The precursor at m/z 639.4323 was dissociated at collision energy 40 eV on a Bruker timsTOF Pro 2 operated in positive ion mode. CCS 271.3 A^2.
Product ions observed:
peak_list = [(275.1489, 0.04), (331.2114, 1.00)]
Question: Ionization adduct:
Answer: [2M+Na]+
Question: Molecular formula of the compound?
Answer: C16H28N4O2
Question: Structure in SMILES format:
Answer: CC(C)(C)n1cc(C(=O)NC(CCO)C2CCCCC2)nn1
